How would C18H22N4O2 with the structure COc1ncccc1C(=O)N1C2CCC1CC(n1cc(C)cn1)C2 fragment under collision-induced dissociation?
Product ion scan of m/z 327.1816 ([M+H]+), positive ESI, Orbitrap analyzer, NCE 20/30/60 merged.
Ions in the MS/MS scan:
strong (>30%): 136.039 [C7H6NO2+]
medium (5-30%): 95.012 108.044 [C6H6NO+] 245.129 [C14H17N2O2+] 327.182 [C18H23N4O2+]
weak (<5%): 68.049 [C4H6N+] 80.049 [C5H6N+] 105.033 [C7H5O+] 202.123
